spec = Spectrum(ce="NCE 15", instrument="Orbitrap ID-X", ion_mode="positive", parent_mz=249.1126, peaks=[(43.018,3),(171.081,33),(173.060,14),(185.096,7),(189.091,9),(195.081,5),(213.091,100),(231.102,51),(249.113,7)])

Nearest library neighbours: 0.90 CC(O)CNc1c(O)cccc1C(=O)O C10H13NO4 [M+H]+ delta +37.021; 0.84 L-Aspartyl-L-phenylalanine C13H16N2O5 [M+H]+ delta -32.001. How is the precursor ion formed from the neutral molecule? [M+H]+. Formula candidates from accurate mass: C7H16N6O2S (-0.9 ppm), C14H16O4 (+1.9 ppm), C11H17FO5 (-2.7 ppm), C12H18F2OS (+2.7 ppm), C15H12N4 (-3.5 ppm); 6 CHNOPSFCl formulas within 5 ppm. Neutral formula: C14H16O4. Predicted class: Benzopyrans / 2-benzopyrans. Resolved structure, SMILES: CC(=O)CCCC1Cc2cccc(O)c2C(=O)O1. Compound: 3-(4-Oxopentyl)-8-hydroxy-3,4-dihydro-1H-2-benzopyran-1-one.
